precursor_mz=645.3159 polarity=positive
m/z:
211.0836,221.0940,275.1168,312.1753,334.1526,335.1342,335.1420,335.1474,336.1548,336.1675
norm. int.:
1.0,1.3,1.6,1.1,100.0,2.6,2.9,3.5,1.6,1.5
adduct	[2M+Na]+
formula	C18H21N3O2
groups	amide, tertiary amine, benzene ring, pyridine
smiles	CNC(=O)C1Cc2ccccc2CN1Cc1ccn(C)c(=O)c1
name	N-methyl-2-[(1-methyl-2-oxo-1,2-dihydropyridin-4-yl)methyl]-1,2,3,4-tetrahydroisoquinoline-3-carboxamide
instrument	Bruker timsTOF Pro 2
collision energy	60 eV
ccs	250.1
